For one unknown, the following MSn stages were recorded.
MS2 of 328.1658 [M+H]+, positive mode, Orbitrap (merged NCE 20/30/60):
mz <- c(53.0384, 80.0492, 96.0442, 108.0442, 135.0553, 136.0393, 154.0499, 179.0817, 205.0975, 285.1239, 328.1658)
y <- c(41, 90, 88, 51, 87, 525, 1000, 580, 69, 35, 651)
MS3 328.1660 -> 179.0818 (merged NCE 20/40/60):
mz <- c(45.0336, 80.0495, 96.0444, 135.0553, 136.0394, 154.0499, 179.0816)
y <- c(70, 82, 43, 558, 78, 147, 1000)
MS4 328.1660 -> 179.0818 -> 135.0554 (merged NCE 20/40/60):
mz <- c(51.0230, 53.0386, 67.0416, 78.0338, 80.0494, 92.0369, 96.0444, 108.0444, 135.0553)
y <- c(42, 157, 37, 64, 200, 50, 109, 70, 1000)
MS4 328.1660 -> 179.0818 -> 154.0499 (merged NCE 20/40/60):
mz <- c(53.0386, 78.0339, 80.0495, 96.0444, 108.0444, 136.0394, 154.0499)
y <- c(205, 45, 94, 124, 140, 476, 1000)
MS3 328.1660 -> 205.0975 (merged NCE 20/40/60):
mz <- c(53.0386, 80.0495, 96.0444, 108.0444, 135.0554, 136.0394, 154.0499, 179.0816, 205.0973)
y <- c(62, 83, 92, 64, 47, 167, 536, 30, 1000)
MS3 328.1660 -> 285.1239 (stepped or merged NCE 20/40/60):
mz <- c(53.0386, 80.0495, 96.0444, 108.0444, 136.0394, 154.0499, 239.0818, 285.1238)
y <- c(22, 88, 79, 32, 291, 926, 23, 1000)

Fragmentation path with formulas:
C18H22N3O3+ -(C9H11NO)-> C9H11N2O2+ -(C2H4O)-> C7H7N2O+
C18H22N3O3+ -(C7H9NO)-> C11H13N2O2+
C18H22N3O3+ -(C2H5N)-> C16H17N2O3+
1. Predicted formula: C18H21N3O3
2. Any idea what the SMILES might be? COc1ccccc1N1CCN(C(=O)c2cccn(C)c2=O)CC1
